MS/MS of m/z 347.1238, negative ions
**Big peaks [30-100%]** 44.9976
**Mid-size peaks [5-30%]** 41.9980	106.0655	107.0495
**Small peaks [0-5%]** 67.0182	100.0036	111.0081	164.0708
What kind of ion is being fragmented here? [M+HCOO]-. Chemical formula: C16H18N2O4. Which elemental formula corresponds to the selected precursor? C17H19N2O6-. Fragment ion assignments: 107.0495 C7H7O-, 106.0655 C7H8N-, 41.9980 CNO-. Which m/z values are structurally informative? 41.9980 = cyanate. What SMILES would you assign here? Cc1ccc(OCC(=O)NCCNC(=O)c2ccco2)cc1. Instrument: Orbitrap ID-X. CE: NCE 60.
